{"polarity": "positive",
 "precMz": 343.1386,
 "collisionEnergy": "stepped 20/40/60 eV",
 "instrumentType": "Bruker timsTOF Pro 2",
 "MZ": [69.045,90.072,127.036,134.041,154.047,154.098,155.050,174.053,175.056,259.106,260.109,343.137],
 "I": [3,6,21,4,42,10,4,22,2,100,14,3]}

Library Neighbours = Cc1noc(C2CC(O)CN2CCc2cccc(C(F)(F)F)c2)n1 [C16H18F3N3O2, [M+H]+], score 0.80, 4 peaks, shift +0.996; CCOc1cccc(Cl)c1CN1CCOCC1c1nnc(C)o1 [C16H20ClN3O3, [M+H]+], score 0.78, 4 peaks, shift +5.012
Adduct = [M+H]+
Neutral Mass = 342.1304
Formula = C15H17F3N4O2
Smiles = C(=O)(CN(CC)Cc1nc(C)no1)Nc1ccccc1C(F)(F)F
